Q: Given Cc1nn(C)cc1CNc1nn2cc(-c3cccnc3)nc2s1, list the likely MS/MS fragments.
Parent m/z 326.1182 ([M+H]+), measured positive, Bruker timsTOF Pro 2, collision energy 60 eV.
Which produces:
68.0498,6.7
79.0417,3.7
104.0499,63.7
105.0459,47.5
109.0768,44.3
118.0532,100.0
122.0070,3.7
144.0558,6.8
149.0176,10.2
150.0251,3.7
176.0283,55.0
178.0281,5.5
183.0798,3.6
185.0701,9.2
191.0388,4.6
218.0497,39.6
Ion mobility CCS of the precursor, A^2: 186.6
